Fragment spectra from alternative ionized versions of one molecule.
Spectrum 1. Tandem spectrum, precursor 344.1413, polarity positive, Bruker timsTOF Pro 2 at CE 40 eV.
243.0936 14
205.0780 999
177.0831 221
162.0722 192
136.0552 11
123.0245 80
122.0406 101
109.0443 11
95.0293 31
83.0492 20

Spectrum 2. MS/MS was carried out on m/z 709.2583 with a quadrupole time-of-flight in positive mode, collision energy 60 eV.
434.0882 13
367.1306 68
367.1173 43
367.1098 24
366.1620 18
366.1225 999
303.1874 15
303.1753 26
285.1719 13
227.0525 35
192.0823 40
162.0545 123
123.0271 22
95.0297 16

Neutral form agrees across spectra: 343.1340 from 344.1413 as [M+H]+; 343.1345 from 709.2583 as [2M+Na]+.
FORMULA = C18H18FN3O3
FRAGMENTS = from the [2M+Na]+ precursor, 366.1225 C18H18FN3NaO3+, 162.0545 C9H8NO2+
SMILES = C#CCOC(C)C(=O)N1CC(C)(c2nnc(-c3cccc(F)c3)o2)C1
